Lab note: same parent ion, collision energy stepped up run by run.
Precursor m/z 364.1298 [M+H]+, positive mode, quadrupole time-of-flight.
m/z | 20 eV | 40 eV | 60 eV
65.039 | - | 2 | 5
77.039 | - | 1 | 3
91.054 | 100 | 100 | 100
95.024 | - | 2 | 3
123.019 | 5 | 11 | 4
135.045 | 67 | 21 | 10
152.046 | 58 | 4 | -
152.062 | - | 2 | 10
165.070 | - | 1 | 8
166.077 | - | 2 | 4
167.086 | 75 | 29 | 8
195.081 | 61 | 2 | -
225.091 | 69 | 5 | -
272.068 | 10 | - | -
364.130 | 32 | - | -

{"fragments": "152.046 C6H6N3O2+; 135.045 C8H7O2+; 123.019 C5H3N2O2+; 91.054 C7H7+", "formula": "C20H17N3O4", "smiles": "O=C(NCc1ccc2c(c1)OCO2)c1ccc(=O)n(Cc2ccccc2)n1"}
